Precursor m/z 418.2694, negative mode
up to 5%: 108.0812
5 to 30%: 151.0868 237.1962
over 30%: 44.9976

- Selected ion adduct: [M+HCOO]-
- Formulas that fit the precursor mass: C17H36ClN7 (-2.3 ppm), C18H31N9 (+2.6 ppm), C22H35N3O2 (-4.6 ppm); 7 CHNOPSFCl formulas within 5 ppm
- Identify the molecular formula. C22H35N3O2
- formula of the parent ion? C23H36N3O4-
- Fragmentation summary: 237.1962 C14H25N2O-; 151.0868 C8H11N2O-
- What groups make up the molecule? amide; piperidine
- Enter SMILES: Cc1[nH]c(C(=O)N2CCC(CC(=O)NC3CCCCCC3)CC2)c(C)c1C
- MS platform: Orbitrap ID-X
- CE: 60% (normalized)
